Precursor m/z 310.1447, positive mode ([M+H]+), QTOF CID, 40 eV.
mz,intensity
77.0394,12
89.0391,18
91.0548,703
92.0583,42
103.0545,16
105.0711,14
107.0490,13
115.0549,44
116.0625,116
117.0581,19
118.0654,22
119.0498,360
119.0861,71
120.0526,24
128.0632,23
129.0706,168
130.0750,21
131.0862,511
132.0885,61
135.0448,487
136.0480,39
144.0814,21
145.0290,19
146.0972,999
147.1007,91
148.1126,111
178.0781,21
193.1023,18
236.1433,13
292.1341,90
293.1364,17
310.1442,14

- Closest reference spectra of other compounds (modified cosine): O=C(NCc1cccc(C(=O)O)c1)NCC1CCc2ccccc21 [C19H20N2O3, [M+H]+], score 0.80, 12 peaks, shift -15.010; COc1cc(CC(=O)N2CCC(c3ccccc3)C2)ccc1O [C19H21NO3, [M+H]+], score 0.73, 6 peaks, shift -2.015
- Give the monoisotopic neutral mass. 309.1365
- Elemental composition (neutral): C19H19NO3
- Which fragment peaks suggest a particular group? 91.0548 = benzyl/tropylium
- Deduced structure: CC1Cc2ccccc2CN1C(=O)Cc1cccc(C(=O)O)c1
- What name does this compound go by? 3-[2-(3-methyl-1,2,3,4-tetrahydroisoquinolin-2-yl)-2-oxoethyl]benzoic acid
